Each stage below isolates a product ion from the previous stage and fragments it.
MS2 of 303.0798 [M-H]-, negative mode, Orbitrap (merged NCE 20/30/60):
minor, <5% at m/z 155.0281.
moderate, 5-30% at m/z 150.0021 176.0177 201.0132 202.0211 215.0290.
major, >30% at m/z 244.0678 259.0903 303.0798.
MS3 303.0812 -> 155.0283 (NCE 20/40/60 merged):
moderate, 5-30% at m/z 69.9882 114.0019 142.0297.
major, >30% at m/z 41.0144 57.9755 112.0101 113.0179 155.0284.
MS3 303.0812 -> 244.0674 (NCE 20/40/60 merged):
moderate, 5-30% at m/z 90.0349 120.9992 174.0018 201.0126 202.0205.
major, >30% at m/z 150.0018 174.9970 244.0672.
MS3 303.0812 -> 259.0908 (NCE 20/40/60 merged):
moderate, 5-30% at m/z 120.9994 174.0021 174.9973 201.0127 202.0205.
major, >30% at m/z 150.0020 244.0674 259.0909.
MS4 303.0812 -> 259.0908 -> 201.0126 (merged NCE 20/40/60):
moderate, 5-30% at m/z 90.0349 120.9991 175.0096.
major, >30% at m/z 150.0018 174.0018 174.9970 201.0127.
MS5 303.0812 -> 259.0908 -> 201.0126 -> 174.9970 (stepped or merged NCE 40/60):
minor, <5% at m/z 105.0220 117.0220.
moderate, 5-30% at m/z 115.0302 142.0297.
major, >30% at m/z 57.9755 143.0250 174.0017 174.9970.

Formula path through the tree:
C15H15N2O3S- -(C2H3O2)-> C13H12N2OS-
C15H15N2O3S- -(CO2)-> C14H15N2OS- -(C4H10)-> C10H5N2OS- -(C2H2)-> C8H3N2OS-
Provide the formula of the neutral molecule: C15H16N2O3S
Proposed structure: CCCCc1c(O)nc2sc3cc(OC)ccc3n2c1=O
Name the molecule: 3-butyl-2-hydroxy-8-methoxy-4H-pyrimido[2,1-b][1,3]benzothiazol-4-one
